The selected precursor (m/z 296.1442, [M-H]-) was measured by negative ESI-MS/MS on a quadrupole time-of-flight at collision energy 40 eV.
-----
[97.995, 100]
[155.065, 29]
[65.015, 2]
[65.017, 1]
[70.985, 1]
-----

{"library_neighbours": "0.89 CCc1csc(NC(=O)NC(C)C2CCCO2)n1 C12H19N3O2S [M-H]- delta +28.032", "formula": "C14H23N3O2S", "precursor_ion": "C14H22N3O2S-", "fragments": "155.065 C7H11N2S-, 97.995 C3H2N2S-", "smiles": "CC(C)(C)c1cnc(NC(=O)NC2CC(O)C2(C)C)s1", "name": "1-(5-tert-butyl-1,3-thiazol-2-yl)-3-(3-hydroxy-2,2-dimethylcyclobutyl)urea"}
